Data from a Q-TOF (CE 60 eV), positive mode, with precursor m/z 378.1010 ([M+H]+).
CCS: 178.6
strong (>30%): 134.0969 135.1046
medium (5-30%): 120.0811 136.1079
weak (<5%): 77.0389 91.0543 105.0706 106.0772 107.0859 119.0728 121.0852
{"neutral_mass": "377.0933", "precursor_ion": "C18H20NO6S+", "fragments": "135.1046 C9H13N+, 134.0969 C9H12N+, 120.0811 C8H10N+", "formula": "C18H19NO6S", "rdbe": "10", "groups": "carboxylic acid; aniline nitrogen; sulfonamide; benzene ring", "smiles": "Cc1cc(C)cc(N(C)S(=O)(=O)c2cc3c(c(C(=O)O)c2)OCCO3)c1"}
